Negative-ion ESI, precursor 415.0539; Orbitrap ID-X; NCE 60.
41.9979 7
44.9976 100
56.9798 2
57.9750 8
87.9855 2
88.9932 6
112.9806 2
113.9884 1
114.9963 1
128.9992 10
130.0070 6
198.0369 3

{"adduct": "[M+HCOO]-", "formula": "C17H14N4O2S2", "precursor_ion": "C18H15N4O4S2-", "fragments": "41.9979 CNO-", "groups": "amide, aniline nitrogen, thioether, benzene ring", "name": "2-{[5-(10H-phenothiazin-10-ylmethyl)-1,3,4-oxadiazol-2-yl]sulfanyl}acetamide", "smiles": "c1cccc2c1Sc1ccccc1N2Cc1nnc(SCC(N)=O)o1"}
